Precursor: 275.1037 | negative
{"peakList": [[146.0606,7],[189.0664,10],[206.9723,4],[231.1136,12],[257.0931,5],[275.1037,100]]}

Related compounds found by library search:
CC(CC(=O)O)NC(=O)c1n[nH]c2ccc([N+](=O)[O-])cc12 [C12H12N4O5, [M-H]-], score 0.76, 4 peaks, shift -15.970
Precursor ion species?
[M-H]-
Elemental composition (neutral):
C14H16N2O4
Fragment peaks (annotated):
257.0931 C14H13N2O3-; 231.1136 C13H15N2O2-; 189.0664 C10H9N2O2-; 146.0606 C9H8NO-
What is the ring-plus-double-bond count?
8
Functional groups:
carboxylic acid, amide, lactam, benzene ring
Canonical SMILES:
O=C(O)CCCNC(=O)c1ccc2c(c1)CCC(=O)N2
Instrument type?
Orbitrap ID-X
CE:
20% (normalized)
